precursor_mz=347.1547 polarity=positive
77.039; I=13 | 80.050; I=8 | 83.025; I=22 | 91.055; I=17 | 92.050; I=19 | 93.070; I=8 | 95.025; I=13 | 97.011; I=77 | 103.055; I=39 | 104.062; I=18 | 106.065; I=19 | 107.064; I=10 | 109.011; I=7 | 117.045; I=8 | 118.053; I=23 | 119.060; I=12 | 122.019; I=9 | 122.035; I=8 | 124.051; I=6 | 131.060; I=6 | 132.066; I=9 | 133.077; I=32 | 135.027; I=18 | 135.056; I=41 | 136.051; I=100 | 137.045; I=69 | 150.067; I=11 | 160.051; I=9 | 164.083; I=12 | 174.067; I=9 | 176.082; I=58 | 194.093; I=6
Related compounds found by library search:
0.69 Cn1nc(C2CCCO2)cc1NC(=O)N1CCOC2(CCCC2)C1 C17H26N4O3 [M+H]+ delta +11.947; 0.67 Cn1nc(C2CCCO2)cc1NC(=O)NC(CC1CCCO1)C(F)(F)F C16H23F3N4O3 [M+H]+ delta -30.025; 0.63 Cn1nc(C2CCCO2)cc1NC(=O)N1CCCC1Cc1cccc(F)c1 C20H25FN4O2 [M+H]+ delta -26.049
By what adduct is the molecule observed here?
[M+H]+
Calc. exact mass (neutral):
346.1463
What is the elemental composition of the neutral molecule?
C17H22N4O2S
Q: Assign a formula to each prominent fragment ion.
176.082 C9H10N3O+, 137.045 C5H5N4O+, 136.051 C6H6N3O+, 135.056 C7H7N2O+, 133.077 C8H9N2+, 118.053 C7H6N2+, 97.011 C5H5S+, 83.025 C3H3N2O+
What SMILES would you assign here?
Cn1nc(C2CCCO2)cc1NC(=O)N1CCCC1c1cccs1
MS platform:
Bruker timsTOF Pro 2
Energy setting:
60 eV
CCS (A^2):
184.3
